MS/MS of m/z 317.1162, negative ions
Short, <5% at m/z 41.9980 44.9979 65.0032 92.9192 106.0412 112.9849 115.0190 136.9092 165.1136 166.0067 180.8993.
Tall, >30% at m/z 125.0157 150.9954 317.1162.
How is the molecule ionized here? [M-H]-
Uncharged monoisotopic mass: 318.1247
Which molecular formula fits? C16H19ClN4O
Write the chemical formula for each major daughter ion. 150.9954 C8H4ClO-; 125.0157 C7H6Cl-
Predicted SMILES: CCn1nc(C)c(C=NNC(=O)Cc2ccc(Cl)cc2)c1C
MS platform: Orbitrap ID-X, MSn scans merged into one pseudo-MS2
CE: stepped or merged NCE 20/30/40/60
